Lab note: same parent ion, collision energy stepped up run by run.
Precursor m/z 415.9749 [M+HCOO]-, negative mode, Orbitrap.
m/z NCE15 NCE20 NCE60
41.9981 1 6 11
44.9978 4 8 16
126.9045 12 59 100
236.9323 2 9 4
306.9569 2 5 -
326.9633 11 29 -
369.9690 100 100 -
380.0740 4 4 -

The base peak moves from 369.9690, C9H10FIN3O4-, at the lowest energy to 126.9045, I-, at the highest.
Exercise: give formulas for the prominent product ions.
369.9690 C9H10FIN3O4-, 326.9633 C8H9FIN2O3-, 126.9045 I-, 41.9981 CNO-
Proposed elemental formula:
C9H11FIN3O4
Propose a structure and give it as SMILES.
Nc1nc(=O)n(C2OC(CO)C(O)C2F)cc1I
Chemical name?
Fiacitabine
